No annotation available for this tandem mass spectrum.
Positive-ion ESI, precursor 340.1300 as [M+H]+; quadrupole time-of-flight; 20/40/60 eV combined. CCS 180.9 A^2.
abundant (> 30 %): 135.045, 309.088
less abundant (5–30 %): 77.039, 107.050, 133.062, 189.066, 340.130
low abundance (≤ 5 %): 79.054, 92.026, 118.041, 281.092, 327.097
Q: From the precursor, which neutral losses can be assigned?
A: CH5N (methylamine) to 309.088
Q: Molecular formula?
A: C18H17N3O4
Q: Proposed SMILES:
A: COc1ccc(-c2nnc(COc3cccc(C(=O)NC)c3)o2)cc1
